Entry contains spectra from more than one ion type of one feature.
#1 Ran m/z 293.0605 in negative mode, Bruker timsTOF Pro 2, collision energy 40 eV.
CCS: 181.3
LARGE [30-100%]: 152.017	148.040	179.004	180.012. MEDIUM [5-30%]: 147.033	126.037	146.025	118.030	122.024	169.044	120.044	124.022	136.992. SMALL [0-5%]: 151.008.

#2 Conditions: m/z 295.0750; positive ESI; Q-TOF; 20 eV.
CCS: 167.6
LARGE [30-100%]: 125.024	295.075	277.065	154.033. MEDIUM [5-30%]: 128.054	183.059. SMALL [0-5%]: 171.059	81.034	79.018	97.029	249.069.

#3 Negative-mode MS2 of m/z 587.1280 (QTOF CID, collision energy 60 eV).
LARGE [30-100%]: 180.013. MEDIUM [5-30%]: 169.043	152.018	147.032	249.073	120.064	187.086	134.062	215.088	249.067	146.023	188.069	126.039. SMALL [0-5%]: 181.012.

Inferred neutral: 294.0678 from 293.0605 as [M-H]-, 294.0677 from 295.0750 as [M+H]+, 294.0676 from 587.1280 as [2M-H]-
1. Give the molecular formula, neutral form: C13H14N2O4S
2. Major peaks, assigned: from the [M-H]- precursor, 169.044 C7H9N2OS-, 152.017 C7H6NOS-, 126.037 C6H8NS-, 122.024 C6H4NO2-, 118.030 C7H4NO-
3. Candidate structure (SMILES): C(=O)(NCc1ccc(C(=O)O)o1)c1cnc(C(C)C)s1
4. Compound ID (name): 5-({[2-(propan-2-yl)-1,3-thiazol-5-yl]formamido}methyl)furan-2-carboxylic acid
